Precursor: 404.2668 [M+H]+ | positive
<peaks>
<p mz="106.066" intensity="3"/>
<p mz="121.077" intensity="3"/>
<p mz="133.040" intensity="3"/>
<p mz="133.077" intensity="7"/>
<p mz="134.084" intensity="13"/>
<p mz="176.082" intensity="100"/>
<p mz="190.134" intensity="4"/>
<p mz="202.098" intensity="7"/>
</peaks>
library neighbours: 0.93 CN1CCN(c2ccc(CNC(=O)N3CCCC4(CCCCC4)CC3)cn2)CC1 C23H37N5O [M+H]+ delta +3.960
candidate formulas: C21H33N5O3 (+2.9 ppm), C19H30FN9 (-3.2 ppm), C18H35ClFN7 (-7.8 ppm); 29 CHNOPSFCl formulas within 10 ppm
formula: C21H33N5O3
fragments: 176.082 C9H10N3O+; 134.084 C8H10N2+; 133.077 C8H9N2+
groups: tertiary amine, urea, pyridine, piperazine
smiles: CN1CCN(c2ccc(CNC(=O)N3CCOC4(CCOCC4)CC3)cn2)CC1
instrument: Bruker timsTOF Pro 2
collision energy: 60 eV
ccs: 198.3
